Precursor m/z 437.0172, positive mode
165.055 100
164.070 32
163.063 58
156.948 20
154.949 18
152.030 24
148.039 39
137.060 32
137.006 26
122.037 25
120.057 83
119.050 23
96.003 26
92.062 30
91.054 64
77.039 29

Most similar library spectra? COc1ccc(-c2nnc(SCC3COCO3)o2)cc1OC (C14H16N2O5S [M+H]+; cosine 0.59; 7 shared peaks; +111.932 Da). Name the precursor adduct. [M+H]+. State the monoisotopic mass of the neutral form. 436.0092. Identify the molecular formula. C18H17BrN2O4S. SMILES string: COc1ccc(-c2nnc(SCCOc3cccc(Br)c3)o2)cc1OC. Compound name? 2-{[2-(3-bromophenoxy)ethyl]sulfanyl}-5-(3,4-dimethoxyphenyl)-1,3,4-oxadiazole. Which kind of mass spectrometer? Bruker timsTOF Pro 2. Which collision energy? 60 eV. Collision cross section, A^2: 201.0.
